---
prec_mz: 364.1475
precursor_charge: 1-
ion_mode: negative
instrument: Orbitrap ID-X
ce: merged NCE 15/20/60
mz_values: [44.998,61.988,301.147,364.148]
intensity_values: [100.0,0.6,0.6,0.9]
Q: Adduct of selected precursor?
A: [M+HCOO]-
Q: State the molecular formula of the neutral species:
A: C17H19F2N3O
Q: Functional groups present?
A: amide, benzene ring, imidazole
Q: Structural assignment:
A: n1cn(C2CN(C(=O)C3CCC(F)(F)CC3)C2)c2ccccc12
